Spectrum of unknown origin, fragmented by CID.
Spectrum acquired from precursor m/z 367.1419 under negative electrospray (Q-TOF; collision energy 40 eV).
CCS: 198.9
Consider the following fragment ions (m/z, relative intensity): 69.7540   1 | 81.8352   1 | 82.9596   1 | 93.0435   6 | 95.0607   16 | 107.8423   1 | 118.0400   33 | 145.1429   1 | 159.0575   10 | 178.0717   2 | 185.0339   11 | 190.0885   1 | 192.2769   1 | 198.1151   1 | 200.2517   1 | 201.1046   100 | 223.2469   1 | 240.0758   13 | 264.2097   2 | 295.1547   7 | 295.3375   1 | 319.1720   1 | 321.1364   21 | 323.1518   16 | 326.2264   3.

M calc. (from [M-H]-): 367.1419 + 1.0073 = 368.1492 Da
10 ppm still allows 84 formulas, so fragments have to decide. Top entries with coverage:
C16H21FN4O5 -1.1 ppm, 93%
C19H20N4O4 +2.0 ppm, 93%
C17H25N2O5P -2.5 ppm, 93%
Equal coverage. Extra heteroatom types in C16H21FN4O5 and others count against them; C19H20N4O4 stands (+2.0 ppm, RDBE 12).
Fragment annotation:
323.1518 C18H19N4O2-, loss of carbon dioxide (CO2)
321.1364 C18H17N4O2-, loss of formic acid (or H2O + CO) (CH2O2)
201.1046 C12H13N2O-, loss of C7H6N2O3
118.0400 C6H4N3-, loss of C13H15NO4
95.0607 C5H7N2-, loss of C14H12N2O4
Fragment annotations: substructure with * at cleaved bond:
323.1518 *C1CCCCN1C(=O)c1cccc(NC(=O)c2ccnc(C)n2)c1
321.1364 *C1CCCCN1C(=O)c1cccc(NC(=O)c2ccnc(C)n2)c1
201.1046 *Nc1cccc(C(=O)N2CCCCC2*)c1
95.0607 *c1ccnc(C)n1
Verdict: Cc1nccc(C(=O)Nc2cccc(C(=O)N3CCCCC3C(=O)O)c2)n1 (formula C19H20N4O4).
